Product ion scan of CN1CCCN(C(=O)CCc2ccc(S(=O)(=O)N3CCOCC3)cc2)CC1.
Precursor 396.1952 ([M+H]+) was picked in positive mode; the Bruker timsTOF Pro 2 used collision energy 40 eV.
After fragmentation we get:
STRONG (over 30%): [353.1532	339.1375	282.0799	115.1235]
MEDIUM (5 to 30%): [396.1957	365.1526	355.1507	341.1349	266.0837	254.0850	204.1020	195.0119	190.1223	188.1076	176.1071	113.1078	87.0921	86.0605	72.0813]
WEAK (up to 5%): [203.1292]
